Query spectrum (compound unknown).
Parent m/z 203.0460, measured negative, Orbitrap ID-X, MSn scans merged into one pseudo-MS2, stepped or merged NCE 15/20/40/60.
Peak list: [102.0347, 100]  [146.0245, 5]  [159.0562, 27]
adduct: [M-H]-
formula: C10H8N2O3
smiles: Cn1nc(C(=O)O)c2ccccc2c1=O
